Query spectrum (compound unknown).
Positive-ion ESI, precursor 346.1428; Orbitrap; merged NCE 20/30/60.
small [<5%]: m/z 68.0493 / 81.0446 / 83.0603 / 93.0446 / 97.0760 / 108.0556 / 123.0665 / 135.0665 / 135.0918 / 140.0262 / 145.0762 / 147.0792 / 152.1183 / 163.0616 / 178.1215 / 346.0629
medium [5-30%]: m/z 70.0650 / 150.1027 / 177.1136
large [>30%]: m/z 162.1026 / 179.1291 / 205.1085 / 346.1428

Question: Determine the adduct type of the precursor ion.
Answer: [M+H]+
Question: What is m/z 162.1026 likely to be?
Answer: C9H12N3+
Question: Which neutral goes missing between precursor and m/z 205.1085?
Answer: C7H8ClN
Question: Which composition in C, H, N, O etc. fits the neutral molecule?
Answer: C17H20ClN5O
Question: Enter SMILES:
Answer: Cc1ccc(NC(=O)NCc2ccnc(N3CCCC3)n2)c(Cl)c1
